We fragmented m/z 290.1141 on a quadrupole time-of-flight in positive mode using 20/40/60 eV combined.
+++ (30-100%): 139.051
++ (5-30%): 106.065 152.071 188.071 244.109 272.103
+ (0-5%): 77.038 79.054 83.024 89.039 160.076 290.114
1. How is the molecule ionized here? [M+H]+
2. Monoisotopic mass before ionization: 289.1063
3. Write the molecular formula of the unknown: C14H15N3O4
4. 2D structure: Cc1noc(CCC(=O)Nc2cccc(CC(=O)O)c2)n1
